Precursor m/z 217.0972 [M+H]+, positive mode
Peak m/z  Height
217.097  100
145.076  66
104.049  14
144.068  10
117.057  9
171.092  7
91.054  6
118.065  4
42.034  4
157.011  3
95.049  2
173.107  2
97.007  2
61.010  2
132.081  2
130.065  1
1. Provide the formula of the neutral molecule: C12H12N2O2
2. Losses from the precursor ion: CH2O2 (formic acid (or H2O + CO)) to 171.092
3. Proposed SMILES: CC(C(=O)O)n1ccnc1-c1ccccc1
4. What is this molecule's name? 2-(2-phenyl-1H-imidazol-1-yl)propanoic acid
5. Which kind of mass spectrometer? Orbitrap ID-X
6. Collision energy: NCE 20/45/60 merged
